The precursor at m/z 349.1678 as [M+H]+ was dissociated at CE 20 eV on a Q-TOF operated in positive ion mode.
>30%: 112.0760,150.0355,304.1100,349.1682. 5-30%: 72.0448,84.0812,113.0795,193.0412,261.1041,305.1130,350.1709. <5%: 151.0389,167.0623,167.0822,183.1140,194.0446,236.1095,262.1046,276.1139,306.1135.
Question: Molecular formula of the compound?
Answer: C17H21FN4O3
Question: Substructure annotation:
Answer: urea, benzene ring, piperidine, aryl fluoride
Question: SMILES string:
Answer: CN(C)C(=O)N1CCC(c2nc(COc3cccc(F)c3)no2)CC1
